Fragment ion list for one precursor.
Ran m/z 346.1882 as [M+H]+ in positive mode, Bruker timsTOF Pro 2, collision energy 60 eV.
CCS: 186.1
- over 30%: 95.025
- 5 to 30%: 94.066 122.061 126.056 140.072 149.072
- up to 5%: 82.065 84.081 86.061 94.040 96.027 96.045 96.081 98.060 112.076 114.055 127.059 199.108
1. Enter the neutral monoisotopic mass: 345.1801
2. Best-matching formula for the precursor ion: C17H24N5O3+
3. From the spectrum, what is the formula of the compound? C17H23N5O3
4. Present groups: amide, lactam, pyrazole
5. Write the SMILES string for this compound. n1cc(C(=O)N2CC(N3CC(C(=O)NC)CC3=O)C2)cn1CC1CC1
